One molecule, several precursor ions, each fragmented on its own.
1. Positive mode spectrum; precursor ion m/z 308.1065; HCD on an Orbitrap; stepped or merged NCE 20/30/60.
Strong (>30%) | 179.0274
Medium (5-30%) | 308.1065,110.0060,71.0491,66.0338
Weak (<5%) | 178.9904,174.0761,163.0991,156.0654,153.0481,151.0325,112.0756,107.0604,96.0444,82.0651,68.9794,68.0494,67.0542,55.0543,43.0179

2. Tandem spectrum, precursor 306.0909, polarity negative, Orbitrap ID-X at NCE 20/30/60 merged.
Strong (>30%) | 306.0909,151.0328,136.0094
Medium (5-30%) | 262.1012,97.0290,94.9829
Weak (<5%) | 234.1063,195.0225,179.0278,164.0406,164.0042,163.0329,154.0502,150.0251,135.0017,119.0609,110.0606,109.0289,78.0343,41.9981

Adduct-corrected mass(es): 307.0992 from 308.1065 as [M+H]+, 307.0982 from 306.0909 as [M-H]-.
{"formula": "C14H17N3O3S", "fragments": "from the [M+H]+ precursor, 179.0274 C8H7N2OS+, 112.0756 C6H10NO+, 71.0491 C4H7O+, 67.0542 C5H7+, 66.0338 C4H4N+", "smiles": "C1CC(CC(=O)O)CN1C(=O)c1cc2c(C)nn(C)c2s1"}
